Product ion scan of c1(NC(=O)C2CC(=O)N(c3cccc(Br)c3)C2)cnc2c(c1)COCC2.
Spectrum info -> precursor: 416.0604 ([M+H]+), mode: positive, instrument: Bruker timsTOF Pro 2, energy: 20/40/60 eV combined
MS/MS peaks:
strong (>30%): 205.0982 [C11H13N2O2+] 233.0930 [C12H13N2O3+] 416.0611 [C19H19BrN3O3+]
medium (5-30%): 151.0872 [C8H11N2O+] 175.0874 [C10H11N2O+] 183.9763 [C7H7BrN+] 203.0823 [C11H11N2O2+] 245.0930 [C13H13N2O3+]
